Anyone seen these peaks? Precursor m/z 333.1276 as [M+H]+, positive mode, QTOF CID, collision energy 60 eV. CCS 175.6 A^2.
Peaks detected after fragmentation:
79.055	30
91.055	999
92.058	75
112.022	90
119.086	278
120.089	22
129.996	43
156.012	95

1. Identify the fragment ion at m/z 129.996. C4H4NO2S+
2. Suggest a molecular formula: C17H20N2O3S
3. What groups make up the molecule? carboxylic acid, amide, benzene ring, thiazole
4. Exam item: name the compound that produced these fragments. 2-[1-(3-methyl-3-phenylbutanamido)ethyl]-1,3-thiazole-5-carboxylic acid
5. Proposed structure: CC(NC(=O)CC(C)(C)c1ccccc1)c1ncc(C(=O)O)s1
